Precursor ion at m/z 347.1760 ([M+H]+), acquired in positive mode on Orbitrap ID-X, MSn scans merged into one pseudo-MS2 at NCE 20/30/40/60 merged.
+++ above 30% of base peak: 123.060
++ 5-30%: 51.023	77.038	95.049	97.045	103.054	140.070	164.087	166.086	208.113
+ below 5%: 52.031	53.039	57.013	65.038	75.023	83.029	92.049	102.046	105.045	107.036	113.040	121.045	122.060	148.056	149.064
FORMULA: C19H23FN2O3
SMILES: COc1cc(C)n(CCNC(=O)CCc2ccc(F)c(C)c2)c(=O)c1
